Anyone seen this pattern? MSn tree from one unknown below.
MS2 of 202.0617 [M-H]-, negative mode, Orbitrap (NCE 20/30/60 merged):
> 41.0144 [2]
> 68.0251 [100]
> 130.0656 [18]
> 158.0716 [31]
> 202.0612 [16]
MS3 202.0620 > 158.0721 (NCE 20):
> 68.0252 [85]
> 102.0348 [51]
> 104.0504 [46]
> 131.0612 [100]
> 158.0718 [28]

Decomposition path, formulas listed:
C10H8N3O2- -(CO2)-> C9H8N3-
{"formula": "C10H9N3O2", "smiles": "O=C(O)c1cccc(Cn2ccnn2)c1"}
